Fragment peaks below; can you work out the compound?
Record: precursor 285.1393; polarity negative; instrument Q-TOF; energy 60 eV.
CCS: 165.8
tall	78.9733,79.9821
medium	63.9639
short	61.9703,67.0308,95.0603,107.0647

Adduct [M-H]- -> M = 285.1393 + 1.0073 = 286.1466 Da
Mass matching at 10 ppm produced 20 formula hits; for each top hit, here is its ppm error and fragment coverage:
C12H22N4O2S +0.8 ppm, 100%
C11H24ClFN2O3 +2.2 ppm, 27%
C9H23FN4O3S -3.2 ppm, 98%
C9H21ClF2N6 -6.5 ppm, 27%
C13H23N2O3P +6.8 ppm, 84%
Tied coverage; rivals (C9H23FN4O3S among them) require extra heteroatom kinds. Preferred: C12H22N4O2S, +0.8 ppm, RDBE 4.
Candidate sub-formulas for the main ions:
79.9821 H2NO2S-, loss of C12H19N3
78.9733 HNO2S-, loss of C12H20N3
63.9639 O2S-, loss of C12H21N4
61.9703 NOS-, loss of C12H21N3O
Substructures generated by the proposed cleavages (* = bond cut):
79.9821 *S(N)(=O)=O
78.9733 *S(N)(=O)=O
So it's Cc1cc(C2CCCN(CCCS(N)(=O)=O)C2)n[nH]1, which fits C12H22N4O2S.
